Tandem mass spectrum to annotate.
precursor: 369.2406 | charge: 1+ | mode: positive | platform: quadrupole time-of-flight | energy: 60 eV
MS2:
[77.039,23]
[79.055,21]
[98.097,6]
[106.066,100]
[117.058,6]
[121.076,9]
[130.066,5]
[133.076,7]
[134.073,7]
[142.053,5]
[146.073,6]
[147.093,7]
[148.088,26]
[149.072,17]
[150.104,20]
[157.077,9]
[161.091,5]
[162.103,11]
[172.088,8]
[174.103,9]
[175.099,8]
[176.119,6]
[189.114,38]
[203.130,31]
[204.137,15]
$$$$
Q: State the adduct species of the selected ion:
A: [M+H]+
Q: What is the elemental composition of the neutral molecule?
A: C20H28N6O
Q: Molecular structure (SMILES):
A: Cc1cncc(CNC(=O)c2nc(C)c(C)c(N3CCC(N(C)C)C3)n2)c1
